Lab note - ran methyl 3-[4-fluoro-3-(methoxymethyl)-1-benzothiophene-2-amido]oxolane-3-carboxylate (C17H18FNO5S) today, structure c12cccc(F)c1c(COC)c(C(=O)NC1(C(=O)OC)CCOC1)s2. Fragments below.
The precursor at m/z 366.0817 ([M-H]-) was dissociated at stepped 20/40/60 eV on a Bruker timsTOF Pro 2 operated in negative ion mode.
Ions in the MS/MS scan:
119.0367 2
157.0112 2
165.0193 17
195.0280 100
195.0335 22
366.0794 21
CCS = 182.1
